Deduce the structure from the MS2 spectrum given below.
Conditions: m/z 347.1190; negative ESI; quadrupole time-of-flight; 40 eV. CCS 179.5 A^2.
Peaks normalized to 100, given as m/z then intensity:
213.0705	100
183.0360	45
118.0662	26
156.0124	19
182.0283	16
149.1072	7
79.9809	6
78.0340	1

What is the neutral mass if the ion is [M-H]-? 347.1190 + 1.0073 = 348.1263 Da.
Exam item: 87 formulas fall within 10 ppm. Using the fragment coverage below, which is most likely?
C13H21FN4O4S -1.4 ppm, 100%
C16H20N4O3S +1.9 ppm, 100%
C14H25N2O4PS -2.8 ppm, 100%
C15H25ClN2O3S -3.3 ppm, 100%
C17H13FN8 +4.5 ppm, 97%
Parsimony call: C16H20N4O3S (+1.9 ppm, RDBE 9) beats C13H21FN4O4S, which covers the fragments equally but needs more heteroatom kinds.
Fragment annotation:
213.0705 C9H13N2O2S-, loss of C7H6N2O
182.0283 C8H8NO2S-, loss of C8H11N3O
156.0124 C6H6NO2S-, loss of C10H13N3O
149.1072 C9H13N2-, loss of C7H6N2O3S
79.9809 H2NO2S-, loss of C16H17N3O
The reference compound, CC(c1ccc(S(N)(=O)=O)cc1)N(C)C(=O)NCc1cccnc1, has the formula C16H20N4O3S.
